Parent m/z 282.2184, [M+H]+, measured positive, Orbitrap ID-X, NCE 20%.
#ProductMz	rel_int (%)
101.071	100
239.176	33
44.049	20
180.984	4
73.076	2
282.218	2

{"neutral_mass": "281.2103", "formula": "C15H27N3O2", "rdbe": "4", "smiles": "CCCC1CCCCC1CNC(=O)N1CC(=O)N(C)C1"}
